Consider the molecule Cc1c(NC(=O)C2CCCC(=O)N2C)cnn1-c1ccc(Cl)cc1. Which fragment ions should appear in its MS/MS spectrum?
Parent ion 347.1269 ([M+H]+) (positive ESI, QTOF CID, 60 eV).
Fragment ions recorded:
strong (>30%): 84.0806 [C5H10N+] 112.0760 [C6H10NO+] 152.0267
medium (5-30%): 82.0650 [C5H8N+] 110.9993 [C6H4Cl+] 129.0706 156.0687 [C10H8N2+] 173.0417
